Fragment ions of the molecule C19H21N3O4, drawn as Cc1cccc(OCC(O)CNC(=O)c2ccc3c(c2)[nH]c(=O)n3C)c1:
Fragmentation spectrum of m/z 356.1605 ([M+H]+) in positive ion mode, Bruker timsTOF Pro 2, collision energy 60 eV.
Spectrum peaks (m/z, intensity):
strong (>30%): 119.061 [C7H7N2+] 147.056 [C8H7N2O+] 175.050 [C9H7N2O2+]
medium (5-30%): 92.050
Collision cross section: 191.6
